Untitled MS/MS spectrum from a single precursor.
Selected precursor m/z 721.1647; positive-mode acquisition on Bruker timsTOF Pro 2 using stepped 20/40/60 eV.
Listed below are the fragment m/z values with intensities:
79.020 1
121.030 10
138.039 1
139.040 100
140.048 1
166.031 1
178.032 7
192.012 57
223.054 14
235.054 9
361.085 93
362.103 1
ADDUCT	[2M+H]+
FORMULA	C17H16N2O5S
RDBE	11
GROUPS	carboxylic acid, amide, lactam, thioether, benzene ring, furan
SMILES	Cc1oc(CN(C)C(=O)c2ccc3c(c2)NC(=O)CS3)cc1C(=O)O
NAME	2-methyl-5-{[N-methyl-1-(3-oxo-3,4-dihydro-2H-1,4-benzothiazin-6-yl)formamido]methyl}furan-3-carboxylic acid
